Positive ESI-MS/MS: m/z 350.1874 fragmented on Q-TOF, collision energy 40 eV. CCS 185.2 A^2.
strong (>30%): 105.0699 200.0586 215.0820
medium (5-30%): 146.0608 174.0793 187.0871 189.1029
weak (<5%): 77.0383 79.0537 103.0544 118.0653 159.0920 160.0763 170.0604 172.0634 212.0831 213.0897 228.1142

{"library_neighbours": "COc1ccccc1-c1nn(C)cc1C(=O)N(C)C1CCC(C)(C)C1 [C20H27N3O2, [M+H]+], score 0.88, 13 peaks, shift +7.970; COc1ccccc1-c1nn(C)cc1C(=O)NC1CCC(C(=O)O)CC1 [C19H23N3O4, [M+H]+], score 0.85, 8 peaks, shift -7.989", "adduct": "[M+H]+", "formula": "C21H23N3O2", "fragments": "228.1142 C13H14N3O+; 215.0820 C12H11N2O2+; 200.0586 C11H8N2O2+; 189.1029 C11H13N2O+; 187.0871 C11H11N2O+; 174.0793 C10H10N2O+; 146.0608 C9H8NO+; 105.0699 C8H9+", "smiles": "COc1ccccc1-c1nn(C)cc1C(=O)N(C)C(C)c1ccccc1"}
